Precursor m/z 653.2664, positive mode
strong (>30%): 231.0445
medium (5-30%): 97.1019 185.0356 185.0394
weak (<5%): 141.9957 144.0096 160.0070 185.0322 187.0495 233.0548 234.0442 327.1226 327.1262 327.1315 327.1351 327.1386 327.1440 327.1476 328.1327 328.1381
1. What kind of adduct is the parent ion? [2M+H]+
2. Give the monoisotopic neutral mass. 326.1300
3. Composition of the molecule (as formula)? C15H22N2O4S
4. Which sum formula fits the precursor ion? C30H45N4O8S2+
5. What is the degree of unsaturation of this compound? 6
6. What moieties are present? ester, sulfonamide, pyridine
7. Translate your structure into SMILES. CN(CC(=O)OC1CCCCCC1)S(=O)(=O)c1cccnc1
8. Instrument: Bruker timsTOF Pro 2
9. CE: 60 eV
10. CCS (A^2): 256.0
